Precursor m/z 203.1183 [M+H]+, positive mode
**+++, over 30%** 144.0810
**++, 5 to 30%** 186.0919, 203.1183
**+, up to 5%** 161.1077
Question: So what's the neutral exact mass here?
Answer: 202.1106
Question: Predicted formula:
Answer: C12H14N2O
Question: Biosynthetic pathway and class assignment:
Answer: Alkaloids > Tryptophan alkaloids
Question: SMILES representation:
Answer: CC(=O)NCCc1c[nH]c2ccccc12
Question: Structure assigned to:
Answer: N-Acetyltryptamine
Question: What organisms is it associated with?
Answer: Streptomyces xanthophaeus, Streptomyces djakartensis
Question: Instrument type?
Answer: Orbitrap ID-X
Question: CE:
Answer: 15% (normalized)
